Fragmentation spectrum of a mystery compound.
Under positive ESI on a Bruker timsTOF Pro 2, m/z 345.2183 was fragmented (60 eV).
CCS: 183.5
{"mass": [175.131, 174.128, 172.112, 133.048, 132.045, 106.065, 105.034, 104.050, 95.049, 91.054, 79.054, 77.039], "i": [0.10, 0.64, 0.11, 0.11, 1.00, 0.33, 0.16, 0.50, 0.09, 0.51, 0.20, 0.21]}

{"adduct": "[M+H]+", "diagnostic_ions": "91.054 = benzyl/tropylium, 77.039 = phenyl", "formula": "C20H28N2O3", "groups": "ester, amide, methoxy, secondary amine, benzene ring, piperidine", "smiles": "COC(=O)C1CCCC1NC(C(=O)N1CCCCC1)c1ccccc1", "name": "methyl 2-{[2-oxo-1-phenyl-2-(piperidin-1-yl)ethyl]amino}cyclopentane-1-carboxylate"}
